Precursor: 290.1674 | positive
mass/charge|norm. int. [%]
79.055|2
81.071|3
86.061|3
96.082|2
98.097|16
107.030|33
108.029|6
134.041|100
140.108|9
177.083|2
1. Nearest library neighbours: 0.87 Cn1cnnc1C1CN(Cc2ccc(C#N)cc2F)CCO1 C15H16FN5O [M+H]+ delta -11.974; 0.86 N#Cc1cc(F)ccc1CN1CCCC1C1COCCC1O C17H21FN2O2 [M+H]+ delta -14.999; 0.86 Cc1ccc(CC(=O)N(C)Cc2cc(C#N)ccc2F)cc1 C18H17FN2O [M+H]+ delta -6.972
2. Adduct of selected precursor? [M+H]+
3. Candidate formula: C16H20FN3O
4. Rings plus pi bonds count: 8
5. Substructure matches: amide, tertiary amine, nitrile, benzene ring, piperazine, aryl fluoride
6. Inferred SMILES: CC(=O)N1CCN(Cc2ccc(F)cc2C#N)C(C)(C)C1
7. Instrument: Bruker timsTOF Pro 2
8. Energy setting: 60 eV
